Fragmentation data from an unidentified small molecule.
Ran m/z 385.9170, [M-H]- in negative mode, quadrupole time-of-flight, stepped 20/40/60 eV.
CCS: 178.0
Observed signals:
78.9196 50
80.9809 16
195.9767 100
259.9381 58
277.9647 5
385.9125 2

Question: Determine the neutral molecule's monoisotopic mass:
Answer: 386.9235
Question: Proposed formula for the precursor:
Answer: C13H9BrNO4S2-
Question: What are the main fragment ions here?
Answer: 259.9381 C8H7BrNO2S-; 195.9767 C8H7BrN-; 78.9196 Br-
Question: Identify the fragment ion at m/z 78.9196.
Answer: Br-
Question: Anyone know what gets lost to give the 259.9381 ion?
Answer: C5H2O2S
Question: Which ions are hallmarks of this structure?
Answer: 78.9196 = bromide
Question: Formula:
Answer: C13H10BrNO4S2
Question: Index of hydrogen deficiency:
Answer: 9
Question: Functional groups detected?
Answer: carboxylic acid, aniline nitrogen, sulfonamide, benzene ring, thiophene, aryl bromide
Question: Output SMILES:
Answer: O=C(O)c1csc(S(=O)(=O)N2CCc3cc(Br)ccc32)c1
Question: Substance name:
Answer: 5-[(5-bromo-2,3-dihydro-1H-indol-1-yl)sulfonyl]thiophene-3-carboxylic acid
